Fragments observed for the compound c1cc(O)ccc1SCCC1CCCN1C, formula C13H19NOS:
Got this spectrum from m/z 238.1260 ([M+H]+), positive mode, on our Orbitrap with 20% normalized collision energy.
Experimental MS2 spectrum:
> 30 %: 238.126 [C13H20NOS+]. 5–30 %: 112.112 [C7H14N+]. ≤ 5 %: 84.080 [C5H10N+].
